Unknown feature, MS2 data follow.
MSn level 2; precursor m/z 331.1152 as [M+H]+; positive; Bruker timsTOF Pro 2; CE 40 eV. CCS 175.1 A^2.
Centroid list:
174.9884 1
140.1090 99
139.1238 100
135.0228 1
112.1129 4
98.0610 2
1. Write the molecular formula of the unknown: C14H22N2O3S2
2. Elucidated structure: CCc1ccc(S(=O)(=O)NCCN2CCCCCC2=O)s1
